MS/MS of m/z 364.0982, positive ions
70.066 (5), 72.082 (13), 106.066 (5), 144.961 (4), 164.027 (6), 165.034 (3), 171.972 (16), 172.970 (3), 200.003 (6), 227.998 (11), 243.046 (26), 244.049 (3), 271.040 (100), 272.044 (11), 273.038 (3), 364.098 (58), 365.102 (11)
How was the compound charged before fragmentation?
[M+H]+
What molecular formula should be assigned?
C18H19Cl2N3O
Suggested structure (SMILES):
CN(CCc1ccccn1)C1CCN(c2ccc(Cl)c(Cl)c2)C1=O
MS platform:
Bruker timsTOF Pro 2
Energy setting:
stepped 20/40/60 eV
Collision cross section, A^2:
186.7
